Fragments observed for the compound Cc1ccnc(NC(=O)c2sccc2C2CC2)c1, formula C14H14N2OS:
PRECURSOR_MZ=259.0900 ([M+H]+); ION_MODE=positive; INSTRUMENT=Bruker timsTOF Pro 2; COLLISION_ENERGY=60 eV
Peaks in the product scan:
| m/z | rel. int. | ion |
|---|---|---|
| 65.040 | 21 |  |
| 77.039 | 999 | C6H5+ |
| 79.055 | 900 |  |
| 89.039 | 35 |  |
| 91.054 | 26 |  |
| 92.050 | 140 | C6H6N+ |
| 97.011 | 217 | C5H5S+ |
| 109.012 | 22 | C6H5S+ |
| 121.011 | 60 | C7H5S+ |
| 122.019 | 43 | C7H6S+ |
| 123.027 | 678 | C7H7S+ |
